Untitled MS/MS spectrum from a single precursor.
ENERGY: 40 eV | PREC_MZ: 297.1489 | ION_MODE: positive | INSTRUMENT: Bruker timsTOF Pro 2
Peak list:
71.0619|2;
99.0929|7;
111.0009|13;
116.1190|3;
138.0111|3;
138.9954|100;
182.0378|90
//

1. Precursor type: [M+H]+
2. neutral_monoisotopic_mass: 296.1404
3. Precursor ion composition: C14H22ClN4O+
4. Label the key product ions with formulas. 182.0378 C9H9ClNO+; 138.9954 C7H4ClO+; 116.1190 C5H14N3+; 111.0009 C6H4Cl+; 99.0929 C5H11N2+
5. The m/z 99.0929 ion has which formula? C5H11N2+
6. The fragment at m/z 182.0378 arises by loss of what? C5H13N3
7. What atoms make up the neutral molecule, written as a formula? C14H21ClN4O
8. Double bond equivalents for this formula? 6
9. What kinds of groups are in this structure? amide; guanidine; benzene ring; aryl chloride
10. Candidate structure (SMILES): CCNC(=NCCNC(=O)c1ccc(Cl)cc1)NCC
